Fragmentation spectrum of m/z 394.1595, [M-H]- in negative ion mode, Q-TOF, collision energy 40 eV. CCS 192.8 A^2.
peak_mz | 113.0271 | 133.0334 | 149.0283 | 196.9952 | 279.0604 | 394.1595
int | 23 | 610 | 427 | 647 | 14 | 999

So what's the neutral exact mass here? 395.1679
Formula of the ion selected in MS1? C19H25FN3O3S-
Which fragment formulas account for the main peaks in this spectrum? 196.9952 C8H4FNO2S-; 149.0283 C5H9O3S-; 133.0334 C5H9O2S-
Looking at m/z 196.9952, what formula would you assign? C8H4FNO2S-
m/z 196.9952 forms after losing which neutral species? C11H21N2O
Empirical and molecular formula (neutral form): C19H26FN3O3S
What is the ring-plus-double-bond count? 8
Functional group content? tertiary amine; sulfonamide; benzene ring; indole; piperidine; pyrrolidine; aryl fluoride
Proposed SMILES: O=S(=O)(c1c[nH]c2cccc(F)c12)N1CCC(OCCN2CCCC2)CC1
